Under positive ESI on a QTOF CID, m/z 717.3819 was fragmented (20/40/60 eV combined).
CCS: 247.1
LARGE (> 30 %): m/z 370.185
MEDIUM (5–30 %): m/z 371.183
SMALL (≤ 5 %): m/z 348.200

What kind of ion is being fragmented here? [2M+Na]+
Write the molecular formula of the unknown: C17H25N5O3
